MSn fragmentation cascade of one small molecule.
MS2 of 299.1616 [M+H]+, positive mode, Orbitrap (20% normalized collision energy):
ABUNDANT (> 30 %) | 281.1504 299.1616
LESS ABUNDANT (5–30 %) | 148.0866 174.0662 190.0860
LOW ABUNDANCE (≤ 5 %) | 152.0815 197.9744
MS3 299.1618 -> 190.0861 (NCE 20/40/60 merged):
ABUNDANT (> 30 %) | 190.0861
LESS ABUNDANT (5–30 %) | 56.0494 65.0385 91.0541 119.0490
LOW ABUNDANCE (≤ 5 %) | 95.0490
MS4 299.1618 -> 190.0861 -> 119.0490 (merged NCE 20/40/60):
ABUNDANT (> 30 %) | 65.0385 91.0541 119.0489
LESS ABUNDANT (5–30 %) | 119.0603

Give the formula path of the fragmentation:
C15H19N6O+ -(C6H9N2)-> C9H10N4O+
Q: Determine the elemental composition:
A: C15H18N6O
Q: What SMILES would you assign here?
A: c1(C(=O)Nc2cc(C(C)C)[nH]n2)cnc2c(c1)c(C)nn2C
